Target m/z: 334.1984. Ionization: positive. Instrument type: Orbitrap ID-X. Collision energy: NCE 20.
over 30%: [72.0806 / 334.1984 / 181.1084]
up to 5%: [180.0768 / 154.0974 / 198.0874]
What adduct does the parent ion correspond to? [M+H]+
What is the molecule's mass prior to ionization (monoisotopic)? 333.1913
Possible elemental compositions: C15H23N7O2 (-0.6 ppm), C15H31N3OS2 (+0.8 ppm), C12H24FN7O3 (-4.0 ppm); 11 CHNOPSFCl formulas within 5 ppm
Formula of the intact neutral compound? C15H23N7O2
From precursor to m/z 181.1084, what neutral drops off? C7H11N3O
Compound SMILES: o1nc(C2CCN(C(=O)Nc3cnn(CCN(C)C)c3)C2)nc1C
